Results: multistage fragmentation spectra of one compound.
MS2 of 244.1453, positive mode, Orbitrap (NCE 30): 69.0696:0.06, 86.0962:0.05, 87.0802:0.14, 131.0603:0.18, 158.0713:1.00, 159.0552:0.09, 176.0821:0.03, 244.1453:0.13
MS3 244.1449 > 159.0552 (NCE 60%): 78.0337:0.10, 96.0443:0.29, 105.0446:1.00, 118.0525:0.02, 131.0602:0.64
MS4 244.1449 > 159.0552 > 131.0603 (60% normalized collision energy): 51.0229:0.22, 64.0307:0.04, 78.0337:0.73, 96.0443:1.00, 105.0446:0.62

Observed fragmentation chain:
C14H18N3O+ -(C5H11N)-> C9H7N2O+ -(CO)-> C8H7N2+
Question: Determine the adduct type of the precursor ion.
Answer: [M+H-H2O]+
Question: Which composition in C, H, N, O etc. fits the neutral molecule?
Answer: C14H19N3O2
Question: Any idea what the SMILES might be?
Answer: CC(O)C(C)(C)NC(=O)Cc1cn2ccccc2n1
